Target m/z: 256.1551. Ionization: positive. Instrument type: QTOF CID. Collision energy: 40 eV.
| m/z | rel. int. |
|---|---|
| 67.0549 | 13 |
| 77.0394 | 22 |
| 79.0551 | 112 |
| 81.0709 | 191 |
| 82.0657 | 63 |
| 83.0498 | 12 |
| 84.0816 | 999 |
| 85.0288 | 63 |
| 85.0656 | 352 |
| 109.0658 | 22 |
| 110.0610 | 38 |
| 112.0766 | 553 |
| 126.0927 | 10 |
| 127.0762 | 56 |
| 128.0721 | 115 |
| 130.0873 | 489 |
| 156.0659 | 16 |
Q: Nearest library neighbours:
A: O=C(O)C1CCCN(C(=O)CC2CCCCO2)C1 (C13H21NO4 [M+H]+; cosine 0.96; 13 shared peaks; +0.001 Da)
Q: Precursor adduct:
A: [M+H]+
Q: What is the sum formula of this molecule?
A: C13H21NO4
Q: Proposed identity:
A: 3-methyl-1-[2-(oxan-2-yl)acetyl]pyrrolidine-3-carboxylic acid
Q: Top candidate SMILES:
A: CC1(C(=O)O)CCN(C(=O)CC2CCCCO2)C1
